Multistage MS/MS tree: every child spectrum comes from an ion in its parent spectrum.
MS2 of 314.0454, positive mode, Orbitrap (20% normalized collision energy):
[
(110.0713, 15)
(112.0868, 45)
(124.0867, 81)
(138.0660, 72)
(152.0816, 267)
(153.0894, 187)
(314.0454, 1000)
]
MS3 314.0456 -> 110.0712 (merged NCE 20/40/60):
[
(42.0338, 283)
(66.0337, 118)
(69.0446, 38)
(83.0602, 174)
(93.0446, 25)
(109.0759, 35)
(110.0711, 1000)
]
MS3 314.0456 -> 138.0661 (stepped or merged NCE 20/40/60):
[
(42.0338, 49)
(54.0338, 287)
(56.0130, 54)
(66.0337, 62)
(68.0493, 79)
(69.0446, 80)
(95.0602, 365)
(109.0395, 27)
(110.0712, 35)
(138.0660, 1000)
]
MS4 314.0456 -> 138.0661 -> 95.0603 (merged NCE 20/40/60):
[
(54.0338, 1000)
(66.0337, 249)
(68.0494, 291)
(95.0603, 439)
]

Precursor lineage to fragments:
C13H14Cl2N3O2+ -(C8H6Cl2O2)-> C5H8N3+
C13H14Cl2N3O2+ -(C7H6Cl2O)-> C6H8N3O+ -(CHNO)-> C5H7N2+
- What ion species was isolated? [M+H]+
- Based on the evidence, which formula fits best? C13H13Cl2N3O2
- Please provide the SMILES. Cc1cc(NC(=O)COc2ccc(Cl)cc2Cl)n(C)n1
